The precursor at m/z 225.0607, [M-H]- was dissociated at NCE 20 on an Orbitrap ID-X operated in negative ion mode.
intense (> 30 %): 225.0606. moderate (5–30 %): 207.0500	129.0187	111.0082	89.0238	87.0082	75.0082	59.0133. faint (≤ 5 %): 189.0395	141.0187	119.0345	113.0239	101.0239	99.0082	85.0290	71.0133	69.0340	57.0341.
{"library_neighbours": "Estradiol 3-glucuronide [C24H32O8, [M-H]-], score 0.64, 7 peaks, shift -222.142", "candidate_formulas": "C7H13F2N2O2P (-1.3 ppm), C11H12ClFN2 (+3.0 ppm), C7H14O8 (-3.9 ppm); 7 CHNOPSFCl formulas within 5 ppm", "formula": "C7H14O8", "fragments": "207.0500 C7H11O7-, 129.0187 C5H5O4-, 111.0082 C5H3O3-, 87.0082 C3H3O3-, 75.0082 C2H3O3-", "groups": "carboxylic acid, alcohol", "name": "Glucoheptonic acid", "smiles": "O=C(O)C(O)C(O)C(O)C(O)C(O)CO"}
